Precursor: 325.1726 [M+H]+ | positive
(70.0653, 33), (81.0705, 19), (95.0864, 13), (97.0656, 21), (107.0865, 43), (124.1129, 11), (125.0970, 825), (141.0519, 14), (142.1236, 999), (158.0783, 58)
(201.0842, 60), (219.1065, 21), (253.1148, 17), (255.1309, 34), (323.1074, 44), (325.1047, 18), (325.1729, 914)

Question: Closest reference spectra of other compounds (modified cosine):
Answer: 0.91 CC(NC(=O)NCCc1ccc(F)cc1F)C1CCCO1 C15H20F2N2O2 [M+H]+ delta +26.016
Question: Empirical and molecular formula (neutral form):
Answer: C17H22F2N2O2
Question: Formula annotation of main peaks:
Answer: 255.1309 C13H17F2N2O+; 201.0842 C9H11F2N2O+; 158.0783 C8H10F2N+; 142.1236 C8H16NO+; 125.0970 C8H13O+; 70.0653 C4H8N+
Question: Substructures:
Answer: urea; benzene ring; aryl fluoride
Question: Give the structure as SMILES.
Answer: Fc1cccc(CCNC(=O)NC2C3CCOC3C2(C)C)c1F
Question: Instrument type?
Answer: Bruker timsTOF Pro 2
Question: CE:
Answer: 20 eV
Question: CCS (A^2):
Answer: 169.9
